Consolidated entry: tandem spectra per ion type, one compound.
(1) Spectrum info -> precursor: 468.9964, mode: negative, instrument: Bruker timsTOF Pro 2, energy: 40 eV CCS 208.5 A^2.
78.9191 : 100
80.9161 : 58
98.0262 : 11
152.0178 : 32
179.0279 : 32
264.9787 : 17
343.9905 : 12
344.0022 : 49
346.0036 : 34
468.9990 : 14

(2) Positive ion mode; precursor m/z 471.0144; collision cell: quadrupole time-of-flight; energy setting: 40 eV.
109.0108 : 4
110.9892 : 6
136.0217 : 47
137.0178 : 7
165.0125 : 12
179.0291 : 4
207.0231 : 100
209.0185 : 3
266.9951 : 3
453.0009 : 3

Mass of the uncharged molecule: 470.0037 from 468.9964 as [M-H]-; 470.0071 from 471.0144 as [M+H]+.
Question: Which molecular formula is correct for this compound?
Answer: C20H15BrN4O3S
Question: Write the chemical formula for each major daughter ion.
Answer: from the [M+H]+ precursor, 179.0291 C8H7N2OS+, 165.0125 C7H5N2OS+, 137.0178 C6H5N2S+
Question: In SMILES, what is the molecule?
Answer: O=C(CCc1nnc(-c2ccsc2)o1)Nc1ccc(Oc2cccc(Br)c2)nc1
